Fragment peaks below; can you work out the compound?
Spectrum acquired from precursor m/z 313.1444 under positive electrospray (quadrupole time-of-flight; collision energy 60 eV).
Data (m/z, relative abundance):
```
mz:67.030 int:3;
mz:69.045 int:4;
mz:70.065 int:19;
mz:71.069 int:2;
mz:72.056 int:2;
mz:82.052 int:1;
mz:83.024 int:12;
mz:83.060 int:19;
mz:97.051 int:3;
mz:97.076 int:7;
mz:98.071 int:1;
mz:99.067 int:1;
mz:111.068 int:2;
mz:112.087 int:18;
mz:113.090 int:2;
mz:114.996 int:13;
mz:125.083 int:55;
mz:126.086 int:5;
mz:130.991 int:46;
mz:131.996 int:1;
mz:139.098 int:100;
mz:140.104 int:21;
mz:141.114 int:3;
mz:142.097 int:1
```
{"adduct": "[M+H]+", "formula": "C12H20N6O2S", "smiles": "CC(C)c1nc(NS(=O)(=O)c2cnn(C(C)C)c2)n(C)n1"}
